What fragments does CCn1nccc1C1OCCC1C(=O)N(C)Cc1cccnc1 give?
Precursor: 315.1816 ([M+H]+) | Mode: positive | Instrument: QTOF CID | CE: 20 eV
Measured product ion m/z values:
strong (>30%): 315.182 92.050
medium (5-30%): 258.161 219.113 151.087 149.072
weak (<5%): 123.093 121.077
CCS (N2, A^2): 167.6
